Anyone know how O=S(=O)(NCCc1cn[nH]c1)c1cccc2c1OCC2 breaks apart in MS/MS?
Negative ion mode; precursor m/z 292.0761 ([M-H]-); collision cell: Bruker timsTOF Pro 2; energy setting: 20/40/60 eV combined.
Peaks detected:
  292.0762/100 (C13H14N3O3S-)
  198.0223/67 (C8H8NO3S-)
  134.0378/14
  180.0123/11 (C8H6NO2S-)
  119.0504/10 (C8H7O-)
  119.0457/7
  132.0457/6
  77.9645/3 (NO2S-)
Collision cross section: 181.8
